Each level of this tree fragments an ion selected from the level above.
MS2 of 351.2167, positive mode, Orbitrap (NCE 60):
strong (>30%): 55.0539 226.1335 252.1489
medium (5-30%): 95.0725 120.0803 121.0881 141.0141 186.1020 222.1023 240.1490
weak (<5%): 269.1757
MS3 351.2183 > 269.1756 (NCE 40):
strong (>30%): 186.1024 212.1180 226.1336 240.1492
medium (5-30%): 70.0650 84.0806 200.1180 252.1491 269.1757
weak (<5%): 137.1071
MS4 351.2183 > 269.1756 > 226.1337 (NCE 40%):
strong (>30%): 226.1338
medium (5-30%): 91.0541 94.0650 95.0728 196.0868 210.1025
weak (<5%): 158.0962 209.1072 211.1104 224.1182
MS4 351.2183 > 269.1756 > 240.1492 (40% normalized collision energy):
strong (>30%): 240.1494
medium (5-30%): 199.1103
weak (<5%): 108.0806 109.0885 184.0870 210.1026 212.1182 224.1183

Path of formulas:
C21H27N4O+ -(C5H6O)-> C16H21N4+ -(C2H5N)-> C14H16N3+
C21H27N4O+ -(C5H6O)-> C16H21N4+ -(CH3N)-> C15H18N3+
ADDUCT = [M+H]+
FORMULA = C21H26N4O
SMILES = Cc1ccccc1Nc1nccc(C2CCCN(C(=O)C3CCC3)C2)n1
